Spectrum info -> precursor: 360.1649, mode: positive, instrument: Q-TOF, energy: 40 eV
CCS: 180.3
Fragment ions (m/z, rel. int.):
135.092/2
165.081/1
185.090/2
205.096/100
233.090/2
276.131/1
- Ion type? [M+H]+
- What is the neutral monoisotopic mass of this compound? 359.1569
- Candidate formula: C15H20F3N5O2
- Fragment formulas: 205.096 C9H12F3N2+
- How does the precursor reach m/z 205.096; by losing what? C6H9N3O2
- Compound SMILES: Cc1noc(C(C)NC(=O)C(C)c2c(C)nn(CC(F)(F)F)c2C)n1
